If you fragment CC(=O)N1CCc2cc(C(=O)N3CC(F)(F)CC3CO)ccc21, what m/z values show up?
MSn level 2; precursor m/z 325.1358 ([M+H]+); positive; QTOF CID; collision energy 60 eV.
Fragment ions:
91.055 | 20% "C4H8FO+"; 117.057 | 24% "C8H7N+"; 118.066 | 100% "C8H8N+"; 146.061 | 98% "C9H8NO+"
